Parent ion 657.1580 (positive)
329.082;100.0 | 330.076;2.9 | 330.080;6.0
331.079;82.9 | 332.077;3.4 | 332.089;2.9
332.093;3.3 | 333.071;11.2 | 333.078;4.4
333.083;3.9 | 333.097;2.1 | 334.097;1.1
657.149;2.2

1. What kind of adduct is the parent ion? [2M+H]+
2. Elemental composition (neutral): C15H18Cl2N2O2
3. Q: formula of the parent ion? C30H37Cl4N4O4+
4. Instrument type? Bruker timsTOF Pro 2
5. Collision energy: 20 eV
6. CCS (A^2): 241.4
